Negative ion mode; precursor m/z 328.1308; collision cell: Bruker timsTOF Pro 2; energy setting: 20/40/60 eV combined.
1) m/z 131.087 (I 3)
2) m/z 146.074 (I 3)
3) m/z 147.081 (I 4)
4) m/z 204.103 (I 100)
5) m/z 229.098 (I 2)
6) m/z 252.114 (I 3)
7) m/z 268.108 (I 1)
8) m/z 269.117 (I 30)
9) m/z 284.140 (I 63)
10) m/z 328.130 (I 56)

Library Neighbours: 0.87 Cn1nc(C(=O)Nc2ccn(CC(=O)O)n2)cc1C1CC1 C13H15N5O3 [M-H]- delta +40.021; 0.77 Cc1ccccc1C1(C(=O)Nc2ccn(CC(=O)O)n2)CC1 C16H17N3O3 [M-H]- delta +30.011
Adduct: [M-H]-
Candidate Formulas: C17H19N3O4 (+1.6 ppm), C14H20FN3O5 (-1.9 ppm), C15H24NO5P (-3.4 ppm), C13H23F3NO3P (+4.0 ppm); 45 CHNOPSFCl formulas within 10 ppm
Formula: C17H19N3O4
Smiles: OC(=O)Cn1ccc(NC(=O)C2(c3ccc(C)c(OC)c3)CC2)n1
